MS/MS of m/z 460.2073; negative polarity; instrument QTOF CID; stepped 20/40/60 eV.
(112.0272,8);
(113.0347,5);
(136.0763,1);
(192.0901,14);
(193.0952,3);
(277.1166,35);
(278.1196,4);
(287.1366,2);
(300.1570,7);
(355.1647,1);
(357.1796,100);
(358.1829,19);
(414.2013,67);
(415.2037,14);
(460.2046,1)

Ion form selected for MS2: [M+HCOO]-. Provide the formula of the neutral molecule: C20H28F3N3O3. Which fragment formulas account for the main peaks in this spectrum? 414.2013 C20H27F3N3O3-; 357.1796 C18H24F3N2O2-; 277.1166 C12H16F3N2O2-; 113.0347 C4H5N2O2-. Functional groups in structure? amide; pyridine; trifluoromethyl. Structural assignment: CCc1cc(C(=O)N(CC(=O)NC)CC2CCC(C(F)(F)F)CC2)cn(C)c1=O.
